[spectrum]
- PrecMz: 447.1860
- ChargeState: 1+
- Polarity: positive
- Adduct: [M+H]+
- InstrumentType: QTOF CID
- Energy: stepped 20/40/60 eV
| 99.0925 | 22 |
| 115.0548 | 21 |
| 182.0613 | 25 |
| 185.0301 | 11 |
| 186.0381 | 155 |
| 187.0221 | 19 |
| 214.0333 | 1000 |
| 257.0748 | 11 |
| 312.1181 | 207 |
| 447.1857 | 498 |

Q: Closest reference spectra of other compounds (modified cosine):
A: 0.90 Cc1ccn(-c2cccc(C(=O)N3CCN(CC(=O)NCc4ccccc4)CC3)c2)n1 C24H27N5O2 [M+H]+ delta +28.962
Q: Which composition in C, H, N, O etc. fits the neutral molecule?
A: C25H26N4O2S
Q: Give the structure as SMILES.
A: O=C(CN1CCN(C(=O)c2cccnc2Sc2ccccc2)CC1)NCc1ccccc1
